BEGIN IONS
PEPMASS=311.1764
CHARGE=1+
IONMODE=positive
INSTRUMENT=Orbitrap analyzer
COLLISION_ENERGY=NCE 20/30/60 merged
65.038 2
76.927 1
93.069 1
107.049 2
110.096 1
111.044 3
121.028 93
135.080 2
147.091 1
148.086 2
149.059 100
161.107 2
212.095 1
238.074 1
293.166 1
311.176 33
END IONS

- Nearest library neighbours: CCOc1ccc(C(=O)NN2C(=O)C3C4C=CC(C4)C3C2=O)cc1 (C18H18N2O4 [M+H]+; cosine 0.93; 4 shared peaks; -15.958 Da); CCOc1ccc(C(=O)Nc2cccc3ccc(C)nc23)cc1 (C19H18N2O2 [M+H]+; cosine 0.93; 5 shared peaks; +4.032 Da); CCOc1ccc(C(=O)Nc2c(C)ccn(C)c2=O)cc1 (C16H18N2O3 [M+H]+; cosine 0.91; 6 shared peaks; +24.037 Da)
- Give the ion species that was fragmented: [M+H]+
- Formulas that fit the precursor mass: C14H25F3N2S (+0.2 ppm), C16H23FN2O3 (-0.5 ppm), C11H24ClFN6O (+2.3 ppm), C18H27ClO2 (-2.7 ppm), C19H22N2O2 (+3.2 ppm); 13 CHNOPSFCl formulas within 5 ppm
- Suggest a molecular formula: C19H22N2O2
- What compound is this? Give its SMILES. CCOc1ccc(C(=O)Nc2ccccc2N2CCCC2)cc1
